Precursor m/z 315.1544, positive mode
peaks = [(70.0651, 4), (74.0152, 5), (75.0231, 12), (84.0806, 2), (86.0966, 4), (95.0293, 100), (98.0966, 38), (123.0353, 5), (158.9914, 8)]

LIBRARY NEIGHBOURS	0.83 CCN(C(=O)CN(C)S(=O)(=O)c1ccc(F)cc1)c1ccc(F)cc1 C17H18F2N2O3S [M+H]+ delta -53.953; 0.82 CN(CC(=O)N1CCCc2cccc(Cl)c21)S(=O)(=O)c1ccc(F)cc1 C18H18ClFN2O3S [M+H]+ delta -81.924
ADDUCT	[M+H]+
FORMULA	C15H23FN2O2S
FRAGMENTS	158.9914 C6H4FO2S+, 98.0966 C6H12N+, 95.0293 C6H4F+, 75.0231 C6H3+, 74.0152 C6H2+
GROUPS	tertiary amine; sulfonamide; benzene ring; piperidine; aryl fluoride
SMILES	S(=O)(=O)(NCC(C)CN1CCCCC1)c1ccc(F)cc1
INSTRUMENT	Bruker timsTOF Pro 2
COLLISION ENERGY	60 eV
CCS	169.0
